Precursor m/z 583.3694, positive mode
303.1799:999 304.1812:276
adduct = [2M+Na]+
formula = C14H24N4O2
fragments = 303.1799 C14H24N4NaO2+
rdbe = 5
instrument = Bruker timsTOF Pro 2
collision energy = 20 eV
ccs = 239.1
